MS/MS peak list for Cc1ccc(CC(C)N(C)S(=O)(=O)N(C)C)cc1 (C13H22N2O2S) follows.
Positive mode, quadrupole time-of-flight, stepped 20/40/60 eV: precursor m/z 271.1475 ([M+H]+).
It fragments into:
77.039 (9, C6H5+), 79.055 (9, C6H7+), 103.055 (6, C8H7+), 105.071 (100, C8H9+), 108.012 (2, C2H6NO2S+), 133.102 (22, C10H13+), 139.054 (3), 162.129 (5, C11H16N+)
Collision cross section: 152.2
